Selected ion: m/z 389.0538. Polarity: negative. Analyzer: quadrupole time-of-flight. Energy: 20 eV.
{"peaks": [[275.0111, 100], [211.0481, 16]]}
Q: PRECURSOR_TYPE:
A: [M+HCOO]-
Q: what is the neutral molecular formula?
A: C13H11F3N4O2S
Q: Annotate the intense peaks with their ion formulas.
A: 275.0111 C10H6F3N2O2S-
Q: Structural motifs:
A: nitrile, sulfonamide, benzene ring, pyrazole, trifluoromethyl
Q: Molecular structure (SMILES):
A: CN(CC#N)S(=O)(=O)c1cnn(-c2cccc(C(F)(F)F)c2)c1
